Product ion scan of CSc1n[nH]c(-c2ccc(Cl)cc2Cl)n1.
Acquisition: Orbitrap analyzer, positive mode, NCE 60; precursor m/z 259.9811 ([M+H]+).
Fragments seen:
171.972:1000 | 164.001:230 | 185.975:152 | 43.029:152 | 62.006:151 | 74.006:143 | 73.993:117 | 244.958:115 [C8H5Cl2N3S+] | 46.995:83 [CH3S+] | 159.972:83 | 89.017:79 | 154.006:59 | 152.014:53 | 132.961:52 | 123.995:45 | 186.983:44
